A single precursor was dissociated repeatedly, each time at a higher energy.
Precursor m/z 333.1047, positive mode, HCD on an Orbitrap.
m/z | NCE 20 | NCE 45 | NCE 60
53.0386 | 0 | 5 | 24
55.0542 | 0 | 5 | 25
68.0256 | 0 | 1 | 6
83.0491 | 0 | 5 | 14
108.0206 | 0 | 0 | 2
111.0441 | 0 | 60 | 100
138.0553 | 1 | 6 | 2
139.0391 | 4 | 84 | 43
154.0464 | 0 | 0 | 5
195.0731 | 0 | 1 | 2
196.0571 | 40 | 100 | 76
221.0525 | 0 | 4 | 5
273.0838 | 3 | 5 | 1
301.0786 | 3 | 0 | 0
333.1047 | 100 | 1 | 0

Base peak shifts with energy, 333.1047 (C17H15F2N2O3+) first, then 111.0441 (C6H7O2+) at the top of the ramp.
- Which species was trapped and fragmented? [M+H]+
- What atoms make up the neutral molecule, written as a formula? C17H14F2N2O3
- Proposed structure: COCc1ccc(C(=O)Nc2cc(C)nc3c(F)cc(F)cc23)o1
